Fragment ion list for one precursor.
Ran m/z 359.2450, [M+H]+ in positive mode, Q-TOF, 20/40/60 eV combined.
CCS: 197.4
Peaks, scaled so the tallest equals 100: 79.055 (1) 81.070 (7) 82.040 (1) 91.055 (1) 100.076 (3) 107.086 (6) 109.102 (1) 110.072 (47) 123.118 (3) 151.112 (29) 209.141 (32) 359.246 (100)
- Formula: C20H30N4O2
- Can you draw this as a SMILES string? COC1CC(c2nnc3n2CCC3)N(C(=O)C=C2CCC(C)(C)CC2)C1
